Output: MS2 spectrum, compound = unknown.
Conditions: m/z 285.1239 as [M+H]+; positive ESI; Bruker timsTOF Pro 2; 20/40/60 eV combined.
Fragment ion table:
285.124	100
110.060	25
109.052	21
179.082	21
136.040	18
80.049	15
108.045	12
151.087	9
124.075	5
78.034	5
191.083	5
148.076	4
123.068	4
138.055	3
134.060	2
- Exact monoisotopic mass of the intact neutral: 284.1161
- Major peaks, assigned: 179.082 C9H11N2O2+; 136.040 C7H6NO2+; 110.060 C6H8NO+; 109.052 C6H7NO+; 80.049 C5H6N+
- Calculated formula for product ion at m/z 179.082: C9H11N2O2+
- Anyone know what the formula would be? C16H16N2O3
- Index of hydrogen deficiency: 10
- What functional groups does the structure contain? amide; benzene ring; pyridine
- What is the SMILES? Cn1ccc(C(=O)N2CCOc3ccccc3C2)cc1=O
- State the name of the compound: 1-methyl-4-(2,3,4,5-tetrahydro-1,4-benzoxazepine-4-carbonyl)-1,2-dihydropyridin-2-one
